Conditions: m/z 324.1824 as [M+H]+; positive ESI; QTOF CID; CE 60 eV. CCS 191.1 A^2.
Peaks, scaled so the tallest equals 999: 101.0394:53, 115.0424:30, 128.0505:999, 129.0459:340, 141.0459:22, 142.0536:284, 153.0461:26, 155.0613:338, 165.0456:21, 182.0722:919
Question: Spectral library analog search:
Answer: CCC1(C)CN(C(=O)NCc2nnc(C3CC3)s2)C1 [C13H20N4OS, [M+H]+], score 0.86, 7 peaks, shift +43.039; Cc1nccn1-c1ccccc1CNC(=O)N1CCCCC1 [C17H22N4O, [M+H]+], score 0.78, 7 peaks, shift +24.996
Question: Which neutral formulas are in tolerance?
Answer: C15H30FNOS2 (-0.5 ppm), C18H21N5O (+1.6 ppm), C10H22F5N5O (+2.1 ppm), C15H27F2NO2S (+6.4 ppm), C14H27ClFN3O2 (-7.6 ppm); 23 CHNOPSFCl formulas within 10 ppm
Question: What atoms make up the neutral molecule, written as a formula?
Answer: C18H21N5O
Question: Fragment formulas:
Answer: 182.0722 C11H8N3+, 155.0613 C10H7N2+, 128.0505 C9H6N+
Question: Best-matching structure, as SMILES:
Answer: N#Cc1cccc(-c2c[nH]c(CNC(=O)NC3CCCCC3)n2)c1
